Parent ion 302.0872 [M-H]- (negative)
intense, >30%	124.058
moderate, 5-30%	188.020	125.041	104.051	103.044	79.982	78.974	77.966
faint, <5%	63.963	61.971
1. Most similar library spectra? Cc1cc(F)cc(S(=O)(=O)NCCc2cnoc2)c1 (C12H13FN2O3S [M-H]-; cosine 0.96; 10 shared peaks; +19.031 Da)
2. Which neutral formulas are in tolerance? C13H18FNO4S (+1.4 ppm), C11H15F2N5OS (-6.8 ppm), C12H21Cl2F2NO (-7.8 ppm); 44 CHNOPSFCl formulas within 10 ppm
3. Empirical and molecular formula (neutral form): C13H18FNO4S
4. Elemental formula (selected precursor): C13H17FNO4S-
5. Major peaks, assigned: 79.982 H2NO2S-, 78.974 HNO2S-, 77.966 NO2S-
6. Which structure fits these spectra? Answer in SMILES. Cc1cc(F)cc(S(=O)(=O)NCC(C(=O)O)C(C)C)c1
7. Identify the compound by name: 2-[(3-fluoro-5-methylbenzenesulfonamido)methyl]-3-methylbutanoic acid
8. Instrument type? Bruker timsTOF Pro 2
9. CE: 60 eV
10. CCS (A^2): 165.4
